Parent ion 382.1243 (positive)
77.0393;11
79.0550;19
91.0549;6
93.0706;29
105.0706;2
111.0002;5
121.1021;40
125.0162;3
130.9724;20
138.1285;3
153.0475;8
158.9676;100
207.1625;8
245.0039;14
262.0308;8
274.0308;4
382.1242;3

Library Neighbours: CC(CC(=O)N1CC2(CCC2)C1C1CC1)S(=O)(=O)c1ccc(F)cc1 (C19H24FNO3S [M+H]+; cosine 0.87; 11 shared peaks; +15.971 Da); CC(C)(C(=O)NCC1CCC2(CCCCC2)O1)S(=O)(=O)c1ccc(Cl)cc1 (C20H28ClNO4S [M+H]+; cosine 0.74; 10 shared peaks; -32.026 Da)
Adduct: [M+H]+
Formula: C19H24ClNO3S
Smiles: CC(C)(C(=O)N1CC2(CCC2)C1C1CC1)S(=O)(=O)c1ccc(Cl)cc1
Instrument: Bruker timsTOF Pro 2
Collision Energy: 20/40/60 eV combined
Ccs: 186.1
